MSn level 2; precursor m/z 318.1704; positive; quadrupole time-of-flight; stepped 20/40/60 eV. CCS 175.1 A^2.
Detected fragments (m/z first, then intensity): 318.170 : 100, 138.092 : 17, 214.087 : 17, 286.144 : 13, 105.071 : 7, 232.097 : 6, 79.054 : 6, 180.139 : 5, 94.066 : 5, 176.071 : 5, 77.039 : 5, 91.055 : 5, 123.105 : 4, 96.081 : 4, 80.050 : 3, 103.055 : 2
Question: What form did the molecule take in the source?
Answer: [M+H]+
Question: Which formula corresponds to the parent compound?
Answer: C18H23NO4
Question: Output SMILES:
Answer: C(CN1CC2CC3CC2C1C3OC)Oc1cccc(C(=O)O)c1
Question: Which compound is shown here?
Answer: 3-(2-{2-methoxy-4-azatricyclo[4.2.1.0,3,7]nonan-4-yl}ethoxy)benzoic acid
